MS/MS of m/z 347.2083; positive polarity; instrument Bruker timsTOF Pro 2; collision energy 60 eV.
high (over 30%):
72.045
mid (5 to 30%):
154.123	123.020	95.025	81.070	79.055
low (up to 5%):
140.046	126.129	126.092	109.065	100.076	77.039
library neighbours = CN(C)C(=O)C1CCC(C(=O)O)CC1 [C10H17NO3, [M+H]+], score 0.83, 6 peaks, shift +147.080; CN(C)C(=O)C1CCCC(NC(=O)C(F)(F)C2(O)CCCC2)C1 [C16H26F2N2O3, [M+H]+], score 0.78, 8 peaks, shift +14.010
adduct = [M+H]+
formula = C18H26N4O3
fragments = 154.123 C9H16NO+; 95.025 C4H3N2O+; 72.045 C3H6NO+
smiles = CN(C)C(=O)C1CCCC(NC(=O)c2cnc(OCC3CC3)cn2)C1
